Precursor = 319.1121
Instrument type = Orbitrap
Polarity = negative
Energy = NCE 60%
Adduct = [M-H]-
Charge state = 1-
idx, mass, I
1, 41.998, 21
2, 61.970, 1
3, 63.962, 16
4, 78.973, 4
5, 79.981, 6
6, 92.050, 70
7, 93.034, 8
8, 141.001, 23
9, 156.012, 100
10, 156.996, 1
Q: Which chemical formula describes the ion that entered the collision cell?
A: C16H19N2O3S-
Q: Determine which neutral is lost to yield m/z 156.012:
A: C10H13NO
Q: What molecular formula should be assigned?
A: C16H20N2O3S
Q: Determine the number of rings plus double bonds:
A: 8
Q: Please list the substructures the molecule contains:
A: aniline nitrogen, sulfonamide, benzene ring
Q: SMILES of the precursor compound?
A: Cc1c(C2CCCCC2)noc1NS(=O)(=O)c1ccccc1
